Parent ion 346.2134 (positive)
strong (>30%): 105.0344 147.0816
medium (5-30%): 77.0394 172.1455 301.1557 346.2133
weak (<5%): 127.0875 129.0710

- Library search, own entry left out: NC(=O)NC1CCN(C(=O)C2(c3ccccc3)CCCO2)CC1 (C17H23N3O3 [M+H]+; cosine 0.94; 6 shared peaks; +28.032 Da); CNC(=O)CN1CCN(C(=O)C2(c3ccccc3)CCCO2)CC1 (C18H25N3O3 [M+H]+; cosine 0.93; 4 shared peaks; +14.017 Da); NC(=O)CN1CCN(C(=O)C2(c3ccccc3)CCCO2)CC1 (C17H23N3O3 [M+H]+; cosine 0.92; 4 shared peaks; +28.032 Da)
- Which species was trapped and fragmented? [M+H]+
- What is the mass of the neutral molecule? 345.2052
- Candidate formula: C19H27N3O3
- Fragment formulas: 301.1557 C17H21N2O3+, 172.1455 C8H18N3O+, 147.0816 C10H11O+, 127.0875 C6H11N2O+, 105.0344 C7H5O+, 77.0394 C6H5+
- Which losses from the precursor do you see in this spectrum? C2H7N (dimethylamine or ethylamine) to 301.1557
- How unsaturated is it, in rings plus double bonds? 8
- 2D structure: CN(C)C(=O)NC1CCN(C(=O)C2(c3ccccc3)CCCO2)CC1
- Instrument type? Bruker timsTOF Pro 2
- Which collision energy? stepped 20/40/60 eV
- CCS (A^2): 181.2
